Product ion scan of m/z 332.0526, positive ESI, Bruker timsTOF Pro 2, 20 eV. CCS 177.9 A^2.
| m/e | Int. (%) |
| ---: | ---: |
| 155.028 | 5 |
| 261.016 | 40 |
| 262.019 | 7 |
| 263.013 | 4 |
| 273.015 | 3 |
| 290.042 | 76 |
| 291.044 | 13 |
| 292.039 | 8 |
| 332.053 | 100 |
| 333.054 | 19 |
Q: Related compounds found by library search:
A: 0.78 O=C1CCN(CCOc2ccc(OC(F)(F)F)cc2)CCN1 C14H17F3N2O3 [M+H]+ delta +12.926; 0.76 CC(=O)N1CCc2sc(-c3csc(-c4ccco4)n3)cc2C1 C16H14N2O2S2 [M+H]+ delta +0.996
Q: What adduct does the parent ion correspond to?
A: [M+H]+
Q: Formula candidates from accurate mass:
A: C23H9NS (-0.7 ppm), C15H13N3O2S2 (+1.2 ppm), C12H15Cl2N5S (+8.5 ppm), C11H9N9S2 (+9.3 ppm); 91 CHNOPSFCl formulas within 10 ppm
Q: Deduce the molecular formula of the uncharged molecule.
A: C15H13N3O2S2
Q: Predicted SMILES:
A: CC(=O)N1CCc2sc(-c3csc(-c4cocn4)n3)cc2C1
Q: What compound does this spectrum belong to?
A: 1-{2-[2-(1,3-oxazol-4-yl)-1,3-thiazol-4-yl]-4H,5H,6H,7H-thieno[3,2-c]pyridin-5-yl}ethan-1-one
